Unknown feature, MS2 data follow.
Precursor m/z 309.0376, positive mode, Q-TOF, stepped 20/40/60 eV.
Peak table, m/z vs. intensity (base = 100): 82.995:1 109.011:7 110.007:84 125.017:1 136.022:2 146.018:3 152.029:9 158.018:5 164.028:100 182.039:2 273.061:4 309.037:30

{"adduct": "[M+H]+", "neutral_mass": "308.0299", "fragments": "273.061 C13H10FN4S+, 164.028 C7H6N3S+", "formula": "C13H10ClFN4S", "rdbe": "10", "smiles": "Fc1ccc(NCc2nc(-c3cccs3)n[nH]2)c(Cl)c1"}
